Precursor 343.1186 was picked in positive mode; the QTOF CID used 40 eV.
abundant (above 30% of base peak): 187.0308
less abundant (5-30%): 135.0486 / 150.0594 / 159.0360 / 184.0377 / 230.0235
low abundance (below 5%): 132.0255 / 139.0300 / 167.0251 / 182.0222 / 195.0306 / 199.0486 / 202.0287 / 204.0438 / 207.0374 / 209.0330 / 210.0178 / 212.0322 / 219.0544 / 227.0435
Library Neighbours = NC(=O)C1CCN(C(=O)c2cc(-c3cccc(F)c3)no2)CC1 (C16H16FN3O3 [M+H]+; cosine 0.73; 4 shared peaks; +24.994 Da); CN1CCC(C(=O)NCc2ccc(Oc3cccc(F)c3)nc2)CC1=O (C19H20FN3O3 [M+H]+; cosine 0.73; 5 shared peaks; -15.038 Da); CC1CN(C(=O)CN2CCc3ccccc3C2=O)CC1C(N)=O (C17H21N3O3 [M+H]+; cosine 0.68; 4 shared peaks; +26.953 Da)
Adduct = [M+H]+
Formula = C15H14F4N4O
Smiles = O=C(NC1CCCC1)c1nnn(-c2ccccc2F)c1C(F)(F)F
